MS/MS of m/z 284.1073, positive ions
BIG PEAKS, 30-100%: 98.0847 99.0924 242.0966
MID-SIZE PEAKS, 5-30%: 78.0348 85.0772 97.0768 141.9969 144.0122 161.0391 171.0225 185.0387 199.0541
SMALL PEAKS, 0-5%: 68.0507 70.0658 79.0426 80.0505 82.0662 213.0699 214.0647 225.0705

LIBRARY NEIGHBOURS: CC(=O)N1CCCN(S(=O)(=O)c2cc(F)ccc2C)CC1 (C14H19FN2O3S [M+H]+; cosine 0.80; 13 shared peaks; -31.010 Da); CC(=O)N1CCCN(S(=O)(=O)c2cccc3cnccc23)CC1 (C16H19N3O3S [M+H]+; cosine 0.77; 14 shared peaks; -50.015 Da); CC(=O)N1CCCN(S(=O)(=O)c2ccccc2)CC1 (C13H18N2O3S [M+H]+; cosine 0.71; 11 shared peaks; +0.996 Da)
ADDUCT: [M+H]+
FORMULA: C12H17N3O3S
FRAGMENTS: 242.0966 C10H16N3O2S+; 99.0924 C5H11N2+; 98.0847 C5H10N2+
NAME: 1-[4-(pyridine-3-sulfonyl)-1,4-diazepan-1-yl]ethan-1-one
SMILES: CC(=O)N1CCCN(S(=O)(=O)c2cccnc2)CC1
INSTRUMENT: Bruker timsTOF Pro 2
COLLISION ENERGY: 40 eV
CCS: 156.9
